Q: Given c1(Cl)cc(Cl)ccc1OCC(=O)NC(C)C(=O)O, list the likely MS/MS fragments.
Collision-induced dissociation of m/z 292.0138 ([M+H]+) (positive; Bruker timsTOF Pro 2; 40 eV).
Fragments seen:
```
108.9844|7
111.0000|63
138.9958|3
139.0063|4
144.9612|45
146.9767|47
172.9674|15
174.9718|100
188.9868|3
```
CCS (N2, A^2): 162.4
